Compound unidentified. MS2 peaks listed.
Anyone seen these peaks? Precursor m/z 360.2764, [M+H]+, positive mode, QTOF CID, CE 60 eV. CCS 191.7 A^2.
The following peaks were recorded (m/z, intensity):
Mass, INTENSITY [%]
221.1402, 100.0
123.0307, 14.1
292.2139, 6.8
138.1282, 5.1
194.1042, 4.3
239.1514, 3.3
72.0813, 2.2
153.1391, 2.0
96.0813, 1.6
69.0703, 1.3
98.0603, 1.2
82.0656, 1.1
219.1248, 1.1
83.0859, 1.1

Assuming [M+H]+, what neutral mass results? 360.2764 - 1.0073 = 359.2691 Da.
At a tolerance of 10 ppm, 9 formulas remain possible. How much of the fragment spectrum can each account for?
C17H34FN5O2 -1.5 ppm, 11%
C20H33N5O +1.7 ppm, 98%
C20H41NS2 +3.0 ppm, 85%
m/z 98.0603 unexplained by C20H41NS2; explained by C20H33N5O as C5H8NO+.
Fragment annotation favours C20H33N5O, with a +1.7 ppm error and RDBE of 7.
Key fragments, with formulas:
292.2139 C15H26N5O+, loss of C5H8
221.1402 C11H17N4O+, loss of C9H17N
194.1042 C8H12N5O+, loss of C12H22
Give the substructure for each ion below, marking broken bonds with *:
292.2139 *n1c(C(=O)N2CCCC2)nnc1N1CCC(C)C(C)(C)C1
221.1402 *C(=O)c1nnc(N2CCC(C)C(C)(C)C2)n1*
On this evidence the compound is 1-[4-(2-cyclopropylethyl)-5-(pyrrolidine-1-carbonyl)-4H-1,2,4-triazol-3-yl]-3,3,4-trimethylpiperidine (C20H33N5O), SMILES CC1CCN(c2nnc(C(=O)N3CCCC3)n2CCC2CC2)CC1(C)C.
